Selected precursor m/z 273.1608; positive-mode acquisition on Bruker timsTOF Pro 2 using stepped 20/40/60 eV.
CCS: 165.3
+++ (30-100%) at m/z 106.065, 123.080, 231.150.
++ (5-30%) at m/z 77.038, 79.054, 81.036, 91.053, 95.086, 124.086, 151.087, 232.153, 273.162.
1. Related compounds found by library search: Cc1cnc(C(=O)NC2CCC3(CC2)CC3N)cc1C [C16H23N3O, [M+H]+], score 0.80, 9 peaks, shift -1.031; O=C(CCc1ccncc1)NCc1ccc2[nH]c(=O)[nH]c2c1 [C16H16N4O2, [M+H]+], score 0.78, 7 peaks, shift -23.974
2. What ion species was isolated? [M+H-H2O]+
3. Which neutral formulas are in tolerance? C16H22N2O3 (+3.6 ppm), C11H23ClN6O (+6.6 ppm), C13H26N2O3S (-8.0 ppm), C11H20F2N6O (-8.9 ppm), C13H23F5O (-9.7 ppm); 16 CHNOPSFCl formulas within 10 ppm
4. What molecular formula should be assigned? C16H22N2O3
5. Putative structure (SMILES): CCc1ccnc(C(=O)NC2(CC(=O)O)CCCCC2)c1
